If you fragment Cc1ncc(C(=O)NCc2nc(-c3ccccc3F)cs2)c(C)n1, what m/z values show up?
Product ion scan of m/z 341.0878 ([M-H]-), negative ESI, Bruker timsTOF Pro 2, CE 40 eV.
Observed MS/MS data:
<x>81.976 107.062 158.007 178.014 213.014</x>
<abundance>0.083 0.100 1.000 0.153 0.023</abundance>
Ion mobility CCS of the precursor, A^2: 185.8
